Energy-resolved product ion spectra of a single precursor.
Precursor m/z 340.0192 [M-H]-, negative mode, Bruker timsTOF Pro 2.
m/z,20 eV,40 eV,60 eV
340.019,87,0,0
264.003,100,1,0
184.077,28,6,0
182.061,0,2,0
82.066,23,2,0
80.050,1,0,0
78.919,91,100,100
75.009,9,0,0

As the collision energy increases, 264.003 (C12H11BrNO-) gives way to 78.919 (Br-) as the dominant ion.
Question: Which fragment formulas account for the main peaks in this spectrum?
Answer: 264.003 C12H11BrNO-; 184.077 C12H10NO-; 82.066 C5H8N-; 78.919 Br-
Question: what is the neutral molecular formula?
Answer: C14H16BrNO4
Question: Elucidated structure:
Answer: COCC1(C(=O)O)CCCN1C(=O)c1cccc(Br)c1
